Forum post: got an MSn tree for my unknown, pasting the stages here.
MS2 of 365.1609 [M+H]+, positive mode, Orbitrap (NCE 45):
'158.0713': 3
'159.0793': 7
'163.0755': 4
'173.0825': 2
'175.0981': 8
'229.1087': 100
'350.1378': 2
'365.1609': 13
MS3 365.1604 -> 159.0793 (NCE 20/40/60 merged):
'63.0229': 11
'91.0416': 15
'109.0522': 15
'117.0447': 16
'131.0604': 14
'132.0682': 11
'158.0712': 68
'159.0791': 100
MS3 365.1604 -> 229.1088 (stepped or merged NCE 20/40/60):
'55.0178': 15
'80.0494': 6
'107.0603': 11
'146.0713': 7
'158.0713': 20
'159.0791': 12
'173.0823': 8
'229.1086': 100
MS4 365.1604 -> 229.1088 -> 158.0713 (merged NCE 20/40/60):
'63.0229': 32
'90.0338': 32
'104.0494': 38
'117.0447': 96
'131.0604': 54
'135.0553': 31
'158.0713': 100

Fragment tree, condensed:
C20H21N4O3+ -(C11H12NO3)-> C9H9N3+
C20H21N4O3+ -(C8H8O2)-> C12H13N4O+ -(C3H5NO)-> C9H8N3+
Based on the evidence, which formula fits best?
C20H20N4O3
Inferred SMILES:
COc1ccc2c(c1)CC(C(=O)NCc1ccnc(-n3ccnc3)c1)CO2
